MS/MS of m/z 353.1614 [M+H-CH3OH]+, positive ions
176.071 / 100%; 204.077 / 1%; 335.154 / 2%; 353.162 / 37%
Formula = C20H24N4O4
Fragments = 176.071 C10H10NO2+
Smiles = CCCc1c(C(=O)Nc2cccc(N3CCNC3=O)c2)[nH]c(C)c1C(=O)OC
Instrument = Bruker timsTOF Pro 2
Collision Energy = 20 eV
Ccs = 190.9
